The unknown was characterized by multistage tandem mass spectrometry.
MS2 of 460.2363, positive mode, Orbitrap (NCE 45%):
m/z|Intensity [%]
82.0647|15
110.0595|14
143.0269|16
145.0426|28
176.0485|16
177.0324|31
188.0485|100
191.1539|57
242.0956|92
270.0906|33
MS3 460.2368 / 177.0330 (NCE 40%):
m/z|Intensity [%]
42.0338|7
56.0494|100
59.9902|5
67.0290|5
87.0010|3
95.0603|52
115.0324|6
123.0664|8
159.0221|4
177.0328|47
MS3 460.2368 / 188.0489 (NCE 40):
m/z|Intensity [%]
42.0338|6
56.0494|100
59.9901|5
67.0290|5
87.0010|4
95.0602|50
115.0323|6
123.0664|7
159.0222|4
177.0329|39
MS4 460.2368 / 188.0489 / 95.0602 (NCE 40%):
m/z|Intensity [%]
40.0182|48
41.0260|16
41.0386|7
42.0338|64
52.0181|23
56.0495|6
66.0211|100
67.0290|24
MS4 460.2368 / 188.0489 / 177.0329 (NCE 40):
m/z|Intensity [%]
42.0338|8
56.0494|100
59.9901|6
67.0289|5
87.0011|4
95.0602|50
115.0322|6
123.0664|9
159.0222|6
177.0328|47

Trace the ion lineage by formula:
C23H34N5O3S+, minus C17H24N2O gives C6H10N3O2S+, minus CH3NO2S gives C5H7N2+
Q: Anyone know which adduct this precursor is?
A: [M+H]+
Q: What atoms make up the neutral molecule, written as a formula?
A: C23H33N5O3S
Q: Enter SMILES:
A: CCn1cnc(S(=O)(=O)N2CCC(C(=O)N3CCN(c4cc(C)ccc4C)CC3)CC2)c1
Q: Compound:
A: 1-(2,5-DIMETHYLPHENYL)-4-{1-[(1-ETHYL-1H-IMIDAZOL-4-YL)SULFONYL]PIPERIDINE-4-CARBONYL}PIPERAZINE
